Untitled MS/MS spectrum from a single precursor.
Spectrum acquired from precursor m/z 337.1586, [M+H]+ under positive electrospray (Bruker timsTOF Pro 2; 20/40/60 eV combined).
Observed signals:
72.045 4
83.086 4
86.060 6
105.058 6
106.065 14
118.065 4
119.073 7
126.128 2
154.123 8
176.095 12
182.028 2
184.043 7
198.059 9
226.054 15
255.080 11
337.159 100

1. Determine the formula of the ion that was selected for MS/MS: C17H25N2O3S+
2. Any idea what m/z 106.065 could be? C7H8N+
3. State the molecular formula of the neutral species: C17H24N2O3S
4. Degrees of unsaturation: 7
5. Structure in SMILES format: CS(=O)(=O)c1ccc(N2CCN(CC3CCCC3)C(=O)C2)cc1
